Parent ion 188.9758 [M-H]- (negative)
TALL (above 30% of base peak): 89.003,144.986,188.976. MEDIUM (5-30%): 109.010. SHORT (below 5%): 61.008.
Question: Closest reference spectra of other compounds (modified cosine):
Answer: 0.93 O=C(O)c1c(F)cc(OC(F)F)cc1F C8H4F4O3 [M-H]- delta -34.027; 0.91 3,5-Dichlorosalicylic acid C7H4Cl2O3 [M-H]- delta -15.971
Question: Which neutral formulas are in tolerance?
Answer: C5H6ClF3S (0.0 ppm), C7H4ClFO3 (-1.2 ppm), C5F2N2O4 (+2.4 ppm), C10H3ClO2 (+4.8 ppm); 5 CHNOPSFCl formulas within 5 ppm
Question: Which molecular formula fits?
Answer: C7H4ClFO3
Question: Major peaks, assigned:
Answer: 144.986 C6H3ClFO-, 109.010 C6H2FO-, 89.003 C6HO-
Question: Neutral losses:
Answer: CO2 (carbon dioxide) to 144.986
Question: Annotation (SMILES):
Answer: O=C(O)c1cc(F)cc(Cl)c1O
Question: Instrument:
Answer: Orbitrap ID-X
Question: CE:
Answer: merged NCE 20/30/60
